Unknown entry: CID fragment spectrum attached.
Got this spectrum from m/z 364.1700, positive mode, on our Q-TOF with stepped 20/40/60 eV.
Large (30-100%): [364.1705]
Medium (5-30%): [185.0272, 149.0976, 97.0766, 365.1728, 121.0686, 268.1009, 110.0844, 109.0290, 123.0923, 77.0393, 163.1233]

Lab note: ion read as [M+H]+, so M = 364.1700 - 1.0073 = 363.1627 Da.
formula_candidates=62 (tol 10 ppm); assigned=C18H25N3O3S; error=+2.9 ppm; rdbe=8
Which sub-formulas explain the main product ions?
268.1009 C13H18NO3S+, loss of C5H8N2
185.0272 C8H9O3S+, loss of C10H17N3
123.0923 C7H11N2+, loss of C11H15NO3S
110.0844 C6H10N2+, loss of C12H16NO3S
97.0766 C5H9N2+, loss of C13H17NO3S
Conclusion: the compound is c1cc(S(=O)(=O)N2CCCCC2c2nccn2CC)ccc1OCC, formula C18H25N3O3S.
